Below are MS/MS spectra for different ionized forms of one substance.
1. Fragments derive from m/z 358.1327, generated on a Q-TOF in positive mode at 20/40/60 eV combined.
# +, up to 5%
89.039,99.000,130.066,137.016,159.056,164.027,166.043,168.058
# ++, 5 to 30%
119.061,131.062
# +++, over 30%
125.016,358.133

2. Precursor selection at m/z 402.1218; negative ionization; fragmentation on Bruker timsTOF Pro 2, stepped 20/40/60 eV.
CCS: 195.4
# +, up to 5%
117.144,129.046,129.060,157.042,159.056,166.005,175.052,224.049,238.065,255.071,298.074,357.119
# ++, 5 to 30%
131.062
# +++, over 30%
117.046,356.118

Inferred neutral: 357.1254 from 358.1327 as [M+H]+, 357.1236 from 402.1218 as [M+HCOO]-
- Elemental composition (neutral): C19H20ClN3O2
- Assign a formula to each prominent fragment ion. from the [M+HCOO]- precursor, 356.118 C19H19ClN3O2-, 298.074 C16H13ClN3O-, 159.056 C9H7N2O-, 131.062 C8H7N2-, 117.046 C7H5N2-
- Name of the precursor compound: 2-(1H-1,3-benzodiazol-1-yl)-N-[(3-chlorophenyl)methyl]-N-(3-hydroxypropyl)acetamide
- Structure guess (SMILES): N(CCCO)(Cc1cccc(Cl)c1)C(=O)Cn1cnc2ccccc21
